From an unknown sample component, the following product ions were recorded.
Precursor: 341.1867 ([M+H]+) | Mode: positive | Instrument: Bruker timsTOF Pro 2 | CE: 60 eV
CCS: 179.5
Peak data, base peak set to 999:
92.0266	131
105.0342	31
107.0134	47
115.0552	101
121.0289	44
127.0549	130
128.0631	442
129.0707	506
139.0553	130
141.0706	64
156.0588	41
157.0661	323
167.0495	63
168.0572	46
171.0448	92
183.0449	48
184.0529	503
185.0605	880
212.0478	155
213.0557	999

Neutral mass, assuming [M+H]+: 341.1867 - 1.0073 = 340.1794 Da.
Mass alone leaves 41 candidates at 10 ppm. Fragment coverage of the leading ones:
C13H24N8OS +0.1 ppm, 83%
C11H26FN6O3P +1.8 ppm, 75%
C20H24N2O3 +2.1 ppm, 100%
C15H25ClN6O +4.7 ppm, 84%
Record: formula C20H24N2O3; mass accuracy +2.1 ppm; RDBE 10; chosen by fragment support.
Key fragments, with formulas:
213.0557 C13H9O3+, loss of C7H16N2
185.0605 C12H9O2+, loss of C8H16N2O
184.0529 C12H8O2+, loss of C8H17N2O
157.0661 C11H9O+, loss of C9H16N2O2
92.0266 C6H4O+, loss of C14H21N2O2
Identified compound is 1-{1-[2-(2-ethoxyphenoxy)benzoyl]pyrrolidin-3-yl}methanamine; C20H24N2O3; CCOc1ccccc1Oc1ccccc1C(=O)N1CCC(CN)C1
